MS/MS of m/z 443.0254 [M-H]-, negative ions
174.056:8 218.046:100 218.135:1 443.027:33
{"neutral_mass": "444.0321", "formula": "C20H17BrN2O5", "fragments": "218.046 C11H8NO4-; 174.056 C10H8NO2-", "smiles": "Cc1cc(Br)ccc1NC(=O)COC(=O)c1ccc(N2C(=O)CCC2=O)cc1", "name": "[(4-bromo-2-methylphenyl)carbamoyl]methyl 4-(2,5-dioxopyrrolidin-1-yl)benzoate", "instrument": "Bruker timsTOF Pro 2", "collision_energy": "20 eV", "ccs": "208.9"}
